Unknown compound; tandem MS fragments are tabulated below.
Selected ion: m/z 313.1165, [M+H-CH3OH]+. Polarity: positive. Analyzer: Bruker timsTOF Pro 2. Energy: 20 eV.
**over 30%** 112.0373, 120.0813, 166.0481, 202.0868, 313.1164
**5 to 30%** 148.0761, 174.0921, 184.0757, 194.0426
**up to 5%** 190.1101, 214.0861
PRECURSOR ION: C15H16F3N2O2+
FORMULA: C16H19F3N2O3
GROUPS: amide, lactam, methoxy, benzene ring, trifluoromethyl
SMILES: COC(C)c1cccc(NC(=O)C2CC(=O)N(CC(F)(F)F)C2)c1
NAME: N-[3-(1-methoxyethyl)phenyl]-5-oxo-1-(2,2,2-trifluoroethyl)pyrrolidine-3-carboxamide
